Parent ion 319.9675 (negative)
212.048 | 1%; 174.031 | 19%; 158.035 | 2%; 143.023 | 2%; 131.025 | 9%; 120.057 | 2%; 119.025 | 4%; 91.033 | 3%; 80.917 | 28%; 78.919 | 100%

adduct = [M-H]-
formula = C12H8BrN3O3
fragments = 174.031 C8H4N3O2-; 131.025 C7H3N2O-; 78.919 Br-
smiles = O=C(Nc1ccc2[nH]c(=O)[nH]c2c1)c1ccc(Br)o1
instrument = Bruker timsTOF Pro 2
collision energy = 60 eV
ccs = 166.3
